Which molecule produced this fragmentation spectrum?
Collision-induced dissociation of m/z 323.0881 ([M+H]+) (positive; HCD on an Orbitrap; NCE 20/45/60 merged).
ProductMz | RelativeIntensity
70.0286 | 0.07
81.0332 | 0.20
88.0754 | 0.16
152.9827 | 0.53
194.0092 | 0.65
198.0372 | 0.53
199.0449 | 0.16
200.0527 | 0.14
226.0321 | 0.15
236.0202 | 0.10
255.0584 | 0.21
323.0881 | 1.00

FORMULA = C15H18N2O2S2
SMILES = Cc1nc(-c2cccs2)c(CCC(=O)N2CCOCC2)s1
